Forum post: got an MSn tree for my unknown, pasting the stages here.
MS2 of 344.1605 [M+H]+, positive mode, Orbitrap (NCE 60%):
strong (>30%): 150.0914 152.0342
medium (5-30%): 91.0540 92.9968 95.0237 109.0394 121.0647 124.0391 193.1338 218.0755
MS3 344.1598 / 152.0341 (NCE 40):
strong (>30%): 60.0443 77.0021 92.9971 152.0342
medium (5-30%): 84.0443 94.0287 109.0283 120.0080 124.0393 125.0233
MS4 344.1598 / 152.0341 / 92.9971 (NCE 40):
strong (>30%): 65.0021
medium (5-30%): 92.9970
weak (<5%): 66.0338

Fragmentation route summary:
C18H22N3O4+, minus C11H16N2O gives C7H6NO3+, minus C2H5NO gives C5HO2+
FORMULA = C18H21N3O4
SMILES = COc1cccc(N2CCN(C(=O)c3c[nH]c(=O)cc3OC)CC2)c1
